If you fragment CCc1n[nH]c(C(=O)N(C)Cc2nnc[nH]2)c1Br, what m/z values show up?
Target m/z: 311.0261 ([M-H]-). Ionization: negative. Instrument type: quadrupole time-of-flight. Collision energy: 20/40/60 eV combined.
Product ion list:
78.918  480 "Br-"
117.929  204
172.972  429 "C5H6BrN2-"
229.993  1000 "C7H9BrN3O-"
231.099  35 "C10H11N6O-"
311.026  379 "C10H12BrN6O-"
